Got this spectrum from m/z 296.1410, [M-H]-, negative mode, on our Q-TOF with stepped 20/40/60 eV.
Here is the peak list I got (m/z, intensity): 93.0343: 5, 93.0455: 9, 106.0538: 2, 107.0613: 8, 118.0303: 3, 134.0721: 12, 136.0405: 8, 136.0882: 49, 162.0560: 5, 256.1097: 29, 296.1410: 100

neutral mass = 297.1477
precursor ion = C17H18N3O2-
fragments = 256.1097 C14H14N3O2-; 136.0882 C7H10N3-; 134.0721 C7H8N3-
formula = C17H19N3O2
rdbe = 10
groups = amide; benzene ring; pyrrolidine; imidazole
smiles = c1cccc(OCC=C)c1C(=O)N1CCC(c2ncc[nH]2)C1
